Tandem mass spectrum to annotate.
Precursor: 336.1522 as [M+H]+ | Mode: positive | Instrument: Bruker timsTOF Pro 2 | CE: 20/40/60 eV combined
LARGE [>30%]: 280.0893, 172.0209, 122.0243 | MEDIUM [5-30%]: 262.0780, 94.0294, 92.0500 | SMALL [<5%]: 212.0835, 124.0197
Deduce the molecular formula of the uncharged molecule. C17H19F2N3O2
Predicted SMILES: CC(C)(C)N(Cc1ccccn1)C(=O)c1ccc(OC(F)F)nc1
